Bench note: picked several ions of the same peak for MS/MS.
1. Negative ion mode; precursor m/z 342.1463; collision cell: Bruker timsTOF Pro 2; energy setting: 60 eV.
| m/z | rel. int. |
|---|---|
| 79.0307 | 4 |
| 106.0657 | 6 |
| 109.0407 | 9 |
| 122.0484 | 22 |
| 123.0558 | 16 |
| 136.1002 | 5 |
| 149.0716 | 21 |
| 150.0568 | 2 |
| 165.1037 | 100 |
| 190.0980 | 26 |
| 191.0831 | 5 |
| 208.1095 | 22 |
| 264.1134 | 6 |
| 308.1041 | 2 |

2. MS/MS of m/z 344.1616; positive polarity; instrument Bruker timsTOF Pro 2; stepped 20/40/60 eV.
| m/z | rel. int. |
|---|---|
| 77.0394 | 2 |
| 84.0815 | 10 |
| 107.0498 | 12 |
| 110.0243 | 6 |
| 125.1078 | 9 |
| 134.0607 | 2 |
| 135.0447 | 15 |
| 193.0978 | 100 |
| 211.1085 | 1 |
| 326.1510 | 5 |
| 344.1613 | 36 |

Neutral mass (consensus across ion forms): 343.1536 from 342.1463 as [M-H]-, 343.1543 from 344.1616 as [M+H]+
{"formula": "C18H21N3O4", "fragments": "from the [M+H]+ precursor, 326.1510 C18H20N3O3+; 193.0978 C10H13N2O2+; 135.0447 C8H7O2+; 125.1078 C7H13N2+; 107.0498 C7H7O+", "smiles": "Cc1nc(C(C)(C)C)[nH]c(=O)c1C(=O)NCc1ccc(C(=O)O)cc1"}
